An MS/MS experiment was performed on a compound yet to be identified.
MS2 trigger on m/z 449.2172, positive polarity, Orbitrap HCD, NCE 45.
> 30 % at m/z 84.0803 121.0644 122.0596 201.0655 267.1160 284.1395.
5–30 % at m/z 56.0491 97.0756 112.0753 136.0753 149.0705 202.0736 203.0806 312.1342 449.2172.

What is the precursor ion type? [M+H]+. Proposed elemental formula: C25H28N4O4. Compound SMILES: COc1ccc(-n2nc(N3CCCC(C(=O)NCc4cccc(OC)c4)C3)ccc2=O)cc1. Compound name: 1-[1-(4-METHOXYPHENYL)-6-OXO-1,6-DIHYDROPYRIDAZIN-3-YL]-N-[(3-METHOXYPHENYL)METHYL]PIPERIDINE-3-CARBOXAMIDE.
